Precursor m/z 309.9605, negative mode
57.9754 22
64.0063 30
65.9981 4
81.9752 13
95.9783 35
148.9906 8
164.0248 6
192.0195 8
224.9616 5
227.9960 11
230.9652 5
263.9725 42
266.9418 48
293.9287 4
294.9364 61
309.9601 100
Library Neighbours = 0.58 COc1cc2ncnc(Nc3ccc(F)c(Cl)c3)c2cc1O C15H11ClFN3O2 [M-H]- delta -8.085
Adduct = [M-H]-
Formula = C12H7Cl2N3OS
Neutral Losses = CH3 (a methyl radical) to 294.9364
Smiles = CSc1nc(-c2ccc(Cl)cc2Cl)[nH]c(=O)c1C#N
Instrument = Orbitrap ID-X, MSn scans merged into one pseudo-MS2
Collision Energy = NCE 20/40/45/60 merged
